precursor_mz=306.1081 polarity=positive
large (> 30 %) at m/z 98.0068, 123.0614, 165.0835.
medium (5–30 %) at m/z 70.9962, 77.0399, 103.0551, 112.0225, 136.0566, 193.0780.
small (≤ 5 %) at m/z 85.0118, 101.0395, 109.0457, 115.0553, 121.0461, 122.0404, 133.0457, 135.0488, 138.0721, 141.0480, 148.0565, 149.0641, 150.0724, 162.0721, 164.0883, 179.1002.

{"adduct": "[M+H]+", "candidate_formulas": "C15H16FN3OS (+3.3 ppm), C12H14F3N3O3 (+6.9 ppm), C9H19Cl2F2N5 (+7.4 ppm); 44 CHNOPSFCl formulas within 10 ppm", "formula": "C15H16FN3OS", "diagnostic_ions": "109.0457 = fluorobenzyl", "smiles": "Cc1cc(F)ccc1C1C(=O)NCCN1Cc1cscn1", "name": "3-(4-fluoro-2-methylphenyl)-4-[(1,3-thiazol-4-yl)methyl]piperazin-2-one", "instrument": "Bruker timsTOF Pro 2", "collision_energy": "60 eV", "ccs": "167.7"}
